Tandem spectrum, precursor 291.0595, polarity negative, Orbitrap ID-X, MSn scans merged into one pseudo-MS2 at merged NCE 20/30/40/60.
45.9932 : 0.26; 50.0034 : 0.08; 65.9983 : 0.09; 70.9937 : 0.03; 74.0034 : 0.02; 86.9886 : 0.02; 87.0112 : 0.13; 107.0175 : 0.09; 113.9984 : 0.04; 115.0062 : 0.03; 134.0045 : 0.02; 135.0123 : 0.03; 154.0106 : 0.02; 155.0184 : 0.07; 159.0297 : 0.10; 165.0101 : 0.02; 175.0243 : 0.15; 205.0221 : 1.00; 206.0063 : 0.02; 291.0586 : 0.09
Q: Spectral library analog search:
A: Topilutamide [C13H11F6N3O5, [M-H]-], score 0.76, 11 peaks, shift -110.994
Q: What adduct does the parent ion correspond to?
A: [M-H]-
Q: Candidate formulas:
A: C9H8N8O4 (-0.3 ppm), C11H11F3N2O4 (-1.1 ppm), C11H17ClF4S (-2.7 ppm), C8H12F4N2O5 (-5.0 ppm); 27 CHNOPSFCl formulas within 5 ppm
Q: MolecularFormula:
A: C11H11F3N2O4
Q: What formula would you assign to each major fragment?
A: 159.0297 C7H4F3N-, 155.0184 C7H3F2NO-, 87.0112 C6HN-, 65.9983 C3NO-, 50.0034 C3N-, 45.9932 NO2-
Q: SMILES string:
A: CC(C)(O)C(=O)Nc1ccc([N+](=O)[O-])c(C(F)(F)F)c1
Q: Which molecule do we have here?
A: Hydroxyflutamide
